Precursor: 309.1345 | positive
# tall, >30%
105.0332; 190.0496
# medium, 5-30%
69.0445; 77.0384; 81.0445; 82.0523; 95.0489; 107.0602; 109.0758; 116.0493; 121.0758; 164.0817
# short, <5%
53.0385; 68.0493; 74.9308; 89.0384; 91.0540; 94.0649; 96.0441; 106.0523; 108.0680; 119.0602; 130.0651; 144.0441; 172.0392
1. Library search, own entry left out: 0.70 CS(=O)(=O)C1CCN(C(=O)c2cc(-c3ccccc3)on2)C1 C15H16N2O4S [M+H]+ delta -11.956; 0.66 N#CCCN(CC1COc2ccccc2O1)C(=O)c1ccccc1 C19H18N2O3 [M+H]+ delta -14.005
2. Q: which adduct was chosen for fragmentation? [M+H]+
3. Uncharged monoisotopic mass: 308.1273
4. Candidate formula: C17H16N4O2
5. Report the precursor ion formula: C17H17N4O2+
6. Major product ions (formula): 164.0817 C8H10N3O+, 116.0493 C8H6N+, 109.0758 C6H9N2+, 81.0445 C4H5N2+, 69.0445 C3H5N2+
7. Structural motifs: amide, benzene ring, imidazole
8. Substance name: 3-{3-[(1H-imidazol-1-yl)methyl]azetidine-1-carbonyl}-5-phenyl-1,2-oxazole
9. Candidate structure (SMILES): O=C(c1cc(-c2ccccc2)on1)N1CC(Cn2ccnc2)C1
10. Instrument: Orbitrap ID-X
11. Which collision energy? 60% (normalized)
